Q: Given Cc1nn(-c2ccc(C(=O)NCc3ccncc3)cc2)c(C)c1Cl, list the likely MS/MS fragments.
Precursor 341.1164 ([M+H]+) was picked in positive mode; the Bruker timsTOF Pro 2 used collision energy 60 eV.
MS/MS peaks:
high, above 30% of base peak at m/z 128.050 / 129.057 / 164.027 / 169.077 / 170.083 / 205.053 / 233.048.
mid, 5-30% at m/z 80.049 / 102.047 / 155.061.
